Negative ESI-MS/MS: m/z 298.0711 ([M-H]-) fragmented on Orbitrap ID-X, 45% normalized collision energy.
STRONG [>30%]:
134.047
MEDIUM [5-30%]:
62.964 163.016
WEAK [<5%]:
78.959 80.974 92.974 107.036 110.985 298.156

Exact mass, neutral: 299.0783
Fragment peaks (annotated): 163.016 C5H8O4P-, 134.047 C5H4N5-, 62.964 O2P-
Mass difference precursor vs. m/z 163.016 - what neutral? C5H5N5
Notable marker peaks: 78.959 = metaphosphate
Candidate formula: C10H14N5O4P
What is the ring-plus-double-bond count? 7
Based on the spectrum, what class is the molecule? Imidazopyrimidines / Purines and purine derivatives
Which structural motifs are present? imidazole; pyrimidine
What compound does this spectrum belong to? Besifovir
Molecular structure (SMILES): Nc1ncc2ncn(CC3(OCP(=O)(O)O)CC3)c2n1
